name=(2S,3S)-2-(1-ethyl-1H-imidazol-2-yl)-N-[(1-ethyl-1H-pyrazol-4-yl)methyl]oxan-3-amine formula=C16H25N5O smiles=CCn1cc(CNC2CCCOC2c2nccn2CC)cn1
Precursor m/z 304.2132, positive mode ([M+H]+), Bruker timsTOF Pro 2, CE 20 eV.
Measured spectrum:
abundant, 30-100% at m/z 109.0764,304.2135.
less abundant, 5-30% at m/z 194.1291,208.1443.
low abundance, 0-5% at m/z 81.0449,177.1024,179.1183,205.1449,217.1446.
